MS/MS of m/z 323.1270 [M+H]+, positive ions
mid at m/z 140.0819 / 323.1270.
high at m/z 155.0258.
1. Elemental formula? C15H19ClN4O2
2. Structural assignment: COc1ccc(CNCc2nnc3n2CCOCC3)c(Cl)c1
3. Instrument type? Orbitrap ID-X
4. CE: NCE 20
